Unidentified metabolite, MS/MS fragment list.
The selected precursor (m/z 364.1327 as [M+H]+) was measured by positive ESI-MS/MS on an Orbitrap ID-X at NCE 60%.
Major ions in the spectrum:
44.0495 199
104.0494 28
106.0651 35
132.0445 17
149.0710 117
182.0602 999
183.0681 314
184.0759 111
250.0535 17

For [M+H]+ the neutral molecule weighs 364.1327 - 1.0073 = 363.1254.
formula_candidates=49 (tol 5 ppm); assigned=C17H21N3O4S; error=+0.4 ppm; rdbe=9
Subformula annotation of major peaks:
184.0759 C12H10NO+, loss of C5H12N2O3S
182.0602 C12H8NO+, loss of C5H14N2O3S
149.0710 C8H9N2O+, loss of C9H13NO3S
44.0495 C2H6N+, loss of C15H16N2O4S
Output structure CC(N)CC(=O)NCc1cccnc1Oc1cccc(S(C)(=O)=O)c1, formula C17H21N3O4S.
